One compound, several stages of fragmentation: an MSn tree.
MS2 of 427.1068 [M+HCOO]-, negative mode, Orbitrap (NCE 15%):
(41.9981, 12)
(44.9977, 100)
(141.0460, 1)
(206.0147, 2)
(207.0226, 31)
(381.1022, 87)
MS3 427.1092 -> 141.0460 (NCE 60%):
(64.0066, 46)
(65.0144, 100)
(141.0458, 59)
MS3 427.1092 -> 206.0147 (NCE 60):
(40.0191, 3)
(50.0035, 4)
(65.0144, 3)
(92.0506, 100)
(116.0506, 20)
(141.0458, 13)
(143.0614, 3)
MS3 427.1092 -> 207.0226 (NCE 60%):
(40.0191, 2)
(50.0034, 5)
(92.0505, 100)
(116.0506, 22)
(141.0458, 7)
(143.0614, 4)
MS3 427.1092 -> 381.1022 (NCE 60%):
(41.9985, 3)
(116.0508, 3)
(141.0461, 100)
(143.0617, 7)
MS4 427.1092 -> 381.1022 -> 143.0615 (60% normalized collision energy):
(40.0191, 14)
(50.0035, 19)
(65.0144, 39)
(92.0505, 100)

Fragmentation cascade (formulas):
C20H19N4O5S- -(C11H14N2O5S)-> C9H5N2-
C20H19N4O5S- -(C11H13N2O3)-> C9H6N2O2S-
C20H19N4O5S- -(C11H12N2O3)-> C9H7N2O2S-
C20H19N4O5S- -(CH2O2)-> C19H17N4O3S- -(C10H10N2O3S)-> C9H7N2-
1. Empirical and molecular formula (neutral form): C19H18N4O3S
2. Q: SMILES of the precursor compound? NC(=O)C1CCN(S(=O)(=O)c2cnn(-c3ccccc3)c2)c2ccccc21
